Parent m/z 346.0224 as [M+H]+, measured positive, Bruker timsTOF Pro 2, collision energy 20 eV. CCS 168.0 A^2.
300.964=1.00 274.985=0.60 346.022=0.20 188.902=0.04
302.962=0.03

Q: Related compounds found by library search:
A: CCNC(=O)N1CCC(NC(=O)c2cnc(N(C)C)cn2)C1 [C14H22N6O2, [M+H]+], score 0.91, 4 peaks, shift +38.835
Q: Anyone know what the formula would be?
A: C12H16BrN3O2S
Q: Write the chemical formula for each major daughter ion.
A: 300.964 C10H10BrN2O2S+, 274.985 C9H12BrN2OS+, 188.902 C5H2BrOS+
Q: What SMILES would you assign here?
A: CCNC(=O)N1CCC(NC(=O)c2cscc2Br)C1
